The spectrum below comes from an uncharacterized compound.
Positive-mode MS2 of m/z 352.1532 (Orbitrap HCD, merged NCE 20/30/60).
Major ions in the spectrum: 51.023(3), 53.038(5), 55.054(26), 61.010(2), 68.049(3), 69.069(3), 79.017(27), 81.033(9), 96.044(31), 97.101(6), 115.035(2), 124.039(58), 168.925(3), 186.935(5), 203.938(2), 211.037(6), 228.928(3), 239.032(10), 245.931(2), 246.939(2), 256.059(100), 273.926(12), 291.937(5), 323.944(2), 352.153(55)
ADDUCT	[M+H]+
PRECURSOR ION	C16H22F4NO3+
FORMULA	C16H21F4NO3
RDBE	5
SMILES	O=C(NC1CCCCCC1)c1ccc(COCC(F)(F)C(F)F)o1
